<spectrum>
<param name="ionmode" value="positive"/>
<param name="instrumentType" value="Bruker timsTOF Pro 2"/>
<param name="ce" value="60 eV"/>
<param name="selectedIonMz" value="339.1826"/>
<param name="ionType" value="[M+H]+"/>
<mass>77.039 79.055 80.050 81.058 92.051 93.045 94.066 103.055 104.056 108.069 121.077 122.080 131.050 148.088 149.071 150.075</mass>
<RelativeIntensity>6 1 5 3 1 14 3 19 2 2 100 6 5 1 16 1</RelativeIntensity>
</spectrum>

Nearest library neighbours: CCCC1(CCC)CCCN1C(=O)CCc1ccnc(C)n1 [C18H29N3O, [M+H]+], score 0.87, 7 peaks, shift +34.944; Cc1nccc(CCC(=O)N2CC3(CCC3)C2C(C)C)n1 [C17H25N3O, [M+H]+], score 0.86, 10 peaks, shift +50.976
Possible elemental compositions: C19H22N4O2 (+3.1 ppm), C14H28FN2O4P (-5.2 ppm), C18H26O6 (+7.1 ppm), C16H32ClO3P (-7.2 ppm), C16H28F2O3S (+7.7 ppm); 36 CHNOPSFCl formulas within 10 ppm
Which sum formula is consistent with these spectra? C19H22N4O2
Write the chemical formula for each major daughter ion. 149.071 C8H9N2O+; 121.077 C7H9N2+; 103.055 C8H7+
Predicted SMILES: Cc1nccc(CCC(=O)N2CCNC(=O)CC2c2ccccc2)n1
